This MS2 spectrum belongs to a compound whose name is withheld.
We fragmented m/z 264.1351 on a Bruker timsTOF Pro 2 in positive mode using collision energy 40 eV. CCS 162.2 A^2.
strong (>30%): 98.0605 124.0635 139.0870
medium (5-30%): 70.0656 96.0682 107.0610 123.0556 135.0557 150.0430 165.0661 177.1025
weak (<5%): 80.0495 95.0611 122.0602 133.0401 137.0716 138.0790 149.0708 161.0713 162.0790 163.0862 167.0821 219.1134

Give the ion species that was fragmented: [M+H]+
Chemical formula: C13H17N3O3
Please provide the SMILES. COc1ccc(NC(=O)C2CCCC(=O)N2)c(C)n1
